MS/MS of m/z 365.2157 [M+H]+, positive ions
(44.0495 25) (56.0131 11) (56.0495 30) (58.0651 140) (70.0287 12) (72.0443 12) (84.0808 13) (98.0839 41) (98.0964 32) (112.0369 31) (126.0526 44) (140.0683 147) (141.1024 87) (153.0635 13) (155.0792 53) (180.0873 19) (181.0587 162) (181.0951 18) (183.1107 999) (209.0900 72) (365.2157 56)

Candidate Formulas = C16H27F3N4O2 (-0.5 ppm), C18H31ClF2N2O (-2.4 ppm), C21H32O3S (+3.3 ppm); 21 CHNOPSFCl formulas within 5 ppm
Formula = C16H27F3N4O2
Precursor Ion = C16H28F3N4O2+
Smiles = CC(=O)N1CCC(CNC(=O)N2CCCN(CC(F)(F)F)CC2)CC1
Instrument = Orbitrap ID-X
Collision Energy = merged NCE 20/30/60
